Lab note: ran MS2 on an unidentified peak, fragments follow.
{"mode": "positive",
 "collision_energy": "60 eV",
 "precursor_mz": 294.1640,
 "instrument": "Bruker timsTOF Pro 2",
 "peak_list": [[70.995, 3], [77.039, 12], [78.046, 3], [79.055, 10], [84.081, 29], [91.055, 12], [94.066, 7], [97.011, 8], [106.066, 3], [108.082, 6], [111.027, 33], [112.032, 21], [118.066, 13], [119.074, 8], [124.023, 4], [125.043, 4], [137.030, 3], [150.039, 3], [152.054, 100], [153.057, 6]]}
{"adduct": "[M+H]+", "formula": "C15H23N3OS", "smiles": "CN(CC(=O)N1CCCC1)Cc1nc2c(s1)CCCC2"}
